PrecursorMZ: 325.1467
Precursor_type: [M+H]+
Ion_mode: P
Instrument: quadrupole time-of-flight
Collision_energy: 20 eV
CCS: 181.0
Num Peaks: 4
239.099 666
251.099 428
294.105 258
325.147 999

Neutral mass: 324.1386. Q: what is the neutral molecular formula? C18H17FN4O. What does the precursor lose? CH5N (methylamine) to 294.105. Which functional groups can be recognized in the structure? urea; benzene ring; pyrazole; aryl fluoride. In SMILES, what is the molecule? CNC(=O)NCc1cn(-c2ccccc2)nc1-c1ccc(F)cc1.
